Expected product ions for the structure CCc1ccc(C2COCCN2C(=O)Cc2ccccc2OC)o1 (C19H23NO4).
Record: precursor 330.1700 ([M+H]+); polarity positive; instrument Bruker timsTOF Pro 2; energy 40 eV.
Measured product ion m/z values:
121.0652 100 C8H9O+
192.1026 61 C11H14NO2+
86.0608 25 C4H8NO+
91.0549 22 C7H7+
177.0790 7 C10H11NO2+
93.0706 6 C7H9+
